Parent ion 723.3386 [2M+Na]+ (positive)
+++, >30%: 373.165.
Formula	C20H22N4O2
Instrument	Bruker timsTOF Pro 2
Collision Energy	40 eV
Ccs	260.5
